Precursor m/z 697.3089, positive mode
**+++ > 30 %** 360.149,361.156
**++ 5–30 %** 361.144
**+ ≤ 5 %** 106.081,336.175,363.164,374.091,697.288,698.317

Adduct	[2M+Na]+
Neutral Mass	337.1602
Formula	C17H21F2N3O2
Smiles	C1N(C(=O)c2ccc3[nH]c(C(F)F)nc3c2)CCC(OC)C1(C)C
Instrument	Bruker timsTOF Pro 2
Collision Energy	stepped 20/40/60 eV
Ccs	266.9
